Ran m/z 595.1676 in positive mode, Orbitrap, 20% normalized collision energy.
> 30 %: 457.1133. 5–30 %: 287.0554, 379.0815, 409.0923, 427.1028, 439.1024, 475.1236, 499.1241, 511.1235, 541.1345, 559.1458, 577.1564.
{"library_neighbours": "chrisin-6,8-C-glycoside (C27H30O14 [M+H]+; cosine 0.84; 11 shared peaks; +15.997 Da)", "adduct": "[M+H]+", "formula": "C27H30O15", "fragments": "559.1458 C27H27O13+, 475.1236 C23H23O11+, 457.1133 C23H21O10+, 427.1028 C22H19O9+, 409.0923 C22H17O8+", "neutral_losses": "H4O2 (two waters) to 559.1458", "class": "Flavonoid glycosides", "smiles": "O=c1cc(-c2ccc(O)cc2)oc2c(C3OC(CO)C(O)C(O)C3O)c(O)c(C3OC(CO)C(O)C(O)C3O)c(O)c12", "name": "Vicenin 2"}
